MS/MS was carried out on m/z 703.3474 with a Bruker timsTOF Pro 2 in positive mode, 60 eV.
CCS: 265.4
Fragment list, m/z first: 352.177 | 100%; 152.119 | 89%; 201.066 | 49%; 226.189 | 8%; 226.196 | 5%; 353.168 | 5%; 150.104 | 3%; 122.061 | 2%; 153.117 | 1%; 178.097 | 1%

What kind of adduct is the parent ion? [2M+H]+. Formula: C19H21N5O2. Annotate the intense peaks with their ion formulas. 352.177 C19H22N5O2+; 201.066 C11H9N2O2+; 152.119 C8H14N3+; 150.104 C8H12N3+. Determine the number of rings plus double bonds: 12. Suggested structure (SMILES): c1ccc(-c2cc(C(=O)N3CCC(c4ncc[nH]4)CC3)[nH]n2)cc1OC.
